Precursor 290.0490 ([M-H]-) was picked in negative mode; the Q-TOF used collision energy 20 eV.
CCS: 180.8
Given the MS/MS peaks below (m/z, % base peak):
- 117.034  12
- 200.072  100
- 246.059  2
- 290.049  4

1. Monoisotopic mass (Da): 291.0565
2. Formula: C14H13NO4S
3. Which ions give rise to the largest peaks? 200.072 C12H10NO2-, 117.034 C8H5O-
4. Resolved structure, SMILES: O=C(NC1(C(=O)O)CCSC1)c1cc2ccccc2o1
